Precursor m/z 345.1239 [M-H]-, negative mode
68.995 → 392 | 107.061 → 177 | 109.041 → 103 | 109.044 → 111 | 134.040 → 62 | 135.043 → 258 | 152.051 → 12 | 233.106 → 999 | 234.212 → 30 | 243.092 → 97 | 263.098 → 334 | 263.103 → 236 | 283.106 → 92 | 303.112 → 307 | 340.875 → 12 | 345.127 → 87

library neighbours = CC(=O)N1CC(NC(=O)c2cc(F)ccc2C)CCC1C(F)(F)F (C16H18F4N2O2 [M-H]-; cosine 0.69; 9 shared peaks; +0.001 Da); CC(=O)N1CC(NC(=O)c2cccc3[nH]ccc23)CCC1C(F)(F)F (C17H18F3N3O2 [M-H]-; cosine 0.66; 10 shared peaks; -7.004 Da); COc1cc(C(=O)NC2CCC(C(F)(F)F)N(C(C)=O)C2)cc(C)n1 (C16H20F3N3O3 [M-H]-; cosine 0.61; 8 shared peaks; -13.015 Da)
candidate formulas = C16H19ClN6O (+0.8 ppm), C16H18F4N2O2 (+2.1 ppm), C16H27ClN2S2 (+2.2 ppm); 80 CHNOPSFCl formulas within 10 ppm
formula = C16H18F4N2O2
neutral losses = C2H2O (ketene) to 303.112
smiles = CC(=O)N1CC(NC(=O)c2ccc(C)c(F)c2)CCC1C(F)(F)F
instrument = Bruker timsTOF Pro 2
collision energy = 40 eV
ccs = 188.1
